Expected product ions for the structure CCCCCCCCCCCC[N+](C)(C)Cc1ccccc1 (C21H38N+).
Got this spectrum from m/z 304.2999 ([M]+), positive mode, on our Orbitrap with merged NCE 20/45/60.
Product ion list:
58.065 (36, C3H8N+), 65.038 (2), 91.054 (100, C7H7+), 212.238 (13, C14H30N+), 304.301 (56, C21H38N+)
